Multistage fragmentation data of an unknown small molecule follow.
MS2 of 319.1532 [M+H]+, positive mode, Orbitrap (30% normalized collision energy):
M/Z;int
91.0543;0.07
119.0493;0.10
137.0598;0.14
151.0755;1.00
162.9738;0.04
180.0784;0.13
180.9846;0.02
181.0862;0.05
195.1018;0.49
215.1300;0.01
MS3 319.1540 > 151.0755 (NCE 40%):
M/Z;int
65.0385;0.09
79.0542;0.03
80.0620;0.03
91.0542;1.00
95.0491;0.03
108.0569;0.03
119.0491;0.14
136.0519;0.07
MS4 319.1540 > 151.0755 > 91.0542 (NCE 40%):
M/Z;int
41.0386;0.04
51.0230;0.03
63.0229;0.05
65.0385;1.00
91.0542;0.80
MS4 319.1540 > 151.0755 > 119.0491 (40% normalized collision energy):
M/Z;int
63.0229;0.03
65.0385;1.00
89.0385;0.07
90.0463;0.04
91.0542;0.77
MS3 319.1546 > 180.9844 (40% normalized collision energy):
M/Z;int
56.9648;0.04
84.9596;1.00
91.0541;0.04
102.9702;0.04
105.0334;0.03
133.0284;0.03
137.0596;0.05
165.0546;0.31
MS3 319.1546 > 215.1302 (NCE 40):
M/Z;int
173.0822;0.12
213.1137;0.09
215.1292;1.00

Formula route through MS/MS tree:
C18H23O5+ -(C9H12O3)-> C9H11O2+ -(C2H4O2)-> C7H7+
C18H23O5+ -(C9H12O3)-> C9H11O2+ -(CH4O)-> C8H7O+
{"formula": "C18H22O5", "class": "Stilbenes", "np_class": "Shikimates and Phenylpropanoids / Stilbenoids", "name": "Erianin", "smiles": "c1(CCc2cc(OC)c(OC)c(OC)c2)ccc(OC)c(O)c1", "main_genus": "Dendrobium"}
